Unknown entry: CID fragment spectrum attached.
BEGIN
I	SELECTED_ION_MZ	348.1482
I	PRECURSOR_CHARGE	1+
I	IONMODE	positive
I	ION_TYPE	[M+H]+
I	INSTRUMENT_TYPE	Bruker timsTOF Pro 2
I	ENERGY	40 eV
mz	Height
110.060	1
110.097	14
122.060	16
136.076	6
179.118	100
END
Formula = C18H22ClN3O2
Name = N-(4-chloro-2-methylphenyl)-2-[4-(1,3-oxazol-2-yl)piperidin-1-yl]propanamide
Smiles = Cc1cc(Cl)ccc1NC(=O)C(C)N1CCC(c2ncco2)CC1
